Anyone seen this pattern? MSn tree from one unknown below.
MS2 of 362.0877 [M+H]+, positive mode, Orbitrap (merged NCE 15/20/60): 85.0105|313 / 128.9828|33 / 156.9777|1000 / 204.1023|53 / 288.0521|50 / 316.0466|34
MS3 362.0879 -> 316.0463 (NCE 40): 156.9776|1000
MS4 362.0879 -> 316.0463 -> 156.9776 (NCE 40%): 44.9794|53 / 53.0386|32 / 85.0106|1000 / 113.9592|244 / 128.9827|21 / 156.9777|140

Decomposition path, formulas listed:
C18H20NO3S2+ -(C2H6O)-> C16H14NO2S2+ -(C10H9NO)-> C6H5OS2+
Question: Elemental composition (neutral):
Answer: C18H19NO3S2
Question: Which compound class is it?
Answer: Organic acids and derivatives > Carboxylic acids and derivatives > Amino acids, peptides, and analogues
Question: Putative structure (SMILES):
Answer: CCOC(=O)C1Cc2ccccc2CN1C(=O)c1ccc(SC)s1
